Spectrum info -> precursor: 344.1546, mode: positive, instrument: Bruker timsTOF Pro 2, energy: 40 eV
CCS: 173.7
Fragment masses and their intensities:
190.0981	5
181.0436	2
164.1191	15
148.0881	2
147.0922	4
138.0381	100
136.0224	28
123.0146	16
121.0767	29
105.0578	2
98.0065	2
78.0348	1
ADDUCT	[M+H]+
FORMULA	C17H21N5OS
RDBE	10
GROUPS	aniline nitrogen, urea, pyridine, piperazine, thiazole
SMILES	N(C(=O)N1CCN(c2ccccn2)CC1)C(c1nccs1)C1CC1
